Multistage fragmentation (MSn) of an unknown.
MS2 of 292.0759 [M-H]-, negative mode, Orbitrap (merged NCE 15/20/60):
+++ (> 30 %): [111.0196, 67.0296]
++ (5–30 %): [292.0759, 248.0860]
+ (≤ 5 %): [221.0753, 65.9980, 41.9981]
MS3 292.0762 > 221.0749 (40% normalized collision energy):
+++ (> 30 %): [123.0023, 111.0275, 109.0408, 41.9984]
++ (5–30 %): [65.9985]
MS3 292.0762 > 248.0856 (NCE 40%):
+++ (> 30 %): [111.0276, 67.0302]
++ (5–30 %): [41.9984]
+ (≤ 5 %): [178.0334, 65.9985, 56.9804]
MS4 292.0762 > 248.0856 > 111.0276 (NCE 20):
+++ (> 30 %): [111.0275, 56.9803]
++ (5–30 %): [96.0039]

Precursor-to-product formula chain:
C13H14N3O3S- -(CO2)-> C12H14N3OS- -(C6H7N3O)-> C6H7S-
{"formula": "C13H15N3O3S", "smiles": "n1(CCNC(=O)c2ccc(CC)s2)cnc(C(=O)O)c1"}
